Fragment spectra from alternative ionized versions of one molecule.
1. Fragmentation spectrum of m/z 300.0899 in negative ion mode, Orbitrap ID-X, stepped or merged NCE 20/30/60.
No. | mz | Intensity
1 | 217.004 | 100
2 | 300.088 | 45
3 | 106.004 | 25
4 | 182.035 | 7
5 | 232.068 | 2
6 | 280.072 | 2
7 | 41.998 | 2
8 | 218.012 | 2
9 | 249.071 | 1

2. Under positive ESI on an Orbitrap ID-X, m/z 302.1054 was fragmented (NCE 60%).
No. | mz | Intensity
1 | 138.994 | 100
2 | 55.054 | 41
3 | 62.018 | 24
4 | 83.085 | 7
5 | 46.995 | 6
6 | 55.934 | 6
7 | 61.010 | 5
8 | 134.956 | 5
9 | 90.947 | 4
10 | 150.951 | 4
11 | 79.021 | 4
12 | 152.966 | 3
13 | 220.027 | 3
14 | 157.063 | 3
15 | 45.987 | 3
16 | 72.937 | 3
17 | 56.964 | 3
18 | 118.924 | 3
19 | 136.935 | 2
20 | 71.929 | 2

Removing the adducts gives 301.0972 from 300.0899 as [M-H]-, 301.0981 from 302.1054 as [M+H]+.
Question: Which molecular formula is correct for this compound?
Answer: C16H16ClN3O
Question: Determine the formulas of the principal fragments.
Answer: from the [M-H]- precursor, 217.004 C10H4ClN3O-, 182.035 C10H4N3O-, 106.004 C4N3O-
Question: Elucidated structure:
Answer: N#Cc1nc(-c2ccccc2Cl)oc1NC1CCCCC1
Question: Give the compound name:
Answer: 2-(2-chlorophenyl)-5-(cyclohexylamino)-1,3-oxazole-4-carbonitrile
